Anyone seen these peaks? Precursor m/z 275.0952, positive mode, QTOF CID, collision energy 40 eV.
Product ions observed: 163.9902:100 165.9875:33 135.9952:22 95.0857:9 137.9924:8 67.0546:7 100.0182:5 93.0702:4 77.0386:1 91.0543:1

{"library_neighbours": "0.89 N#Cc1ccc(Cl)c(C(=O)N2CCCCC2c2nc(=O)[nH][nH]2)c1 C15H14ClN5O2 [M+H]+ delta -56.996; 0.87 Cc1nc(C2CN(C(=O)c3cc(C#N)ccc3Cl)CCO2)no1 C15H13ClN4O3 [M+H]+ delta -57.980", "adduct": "[M+H]+", "formula": "C15H15ClN2O", "fragments": "163.9902 C8H3ClNO+, 135.9952 C7H3ClN+, 100.0182 C7H2N+, 95.0857 C7H11+, 93.0702 C7H9+, 67.0546 C5H7+", "smiles": "N#Cc1ccc(Cl)c(C(=O)N2CCCC2C2CC2)c1"}
